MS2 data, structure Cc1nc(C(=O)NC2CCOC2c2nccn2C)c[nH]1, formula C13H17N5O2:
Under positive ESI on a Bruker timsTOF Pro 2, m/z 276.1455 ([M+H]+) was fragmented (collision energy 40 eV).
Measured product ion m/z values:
MID (5 to 30%)	151.087 [C8H11N2O+],123.092 [C7H11N2+],138.103 [C7H12N3+],176.082 [C9H10N3O+],168.113 [C8H14N3O+],83.061 [C4H7N2+],123.056 [C6H7N2O+],81.045 [C4H5N2+],109.076 [C6H9N2+],133.076 [C8H9N2+]
HIGH (over 30%)	109.040 [C5H5N2O+],150.103 [C8H12N3+]
CCS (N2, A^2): 163.5
